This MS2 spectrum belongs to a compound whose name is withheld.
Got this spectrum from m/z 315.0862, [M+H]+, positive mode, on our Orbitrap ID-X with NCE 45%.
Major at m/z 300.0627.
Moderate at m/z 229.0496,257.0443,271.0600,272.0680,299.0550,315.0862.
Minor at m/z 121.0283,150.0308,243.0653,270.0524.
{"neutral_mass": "314.0790", "precursor_ion": "C17H15O6+", "fragments": "300.0627 C16H12O6+, 299.0550 C16H11O6+, 271.0600 C15H11O5+", "neutral_losses": "CH3 (a methyl radical) to 300.0627", "formula": "C17H14O6", "rdbe": "11", "class": "Phenylpropanoids and polyketides > Flavonoids", "np_class": "Shikimates and Phenylpropanoids; Flavonoids", "groups": "phenol, methoxy, benzene ring", "name": "Kumatakenin", "smiles": "COc1cc(O)c2c(=O)c(OC)c(-c3ccc(O)cc3)oc2c1"}
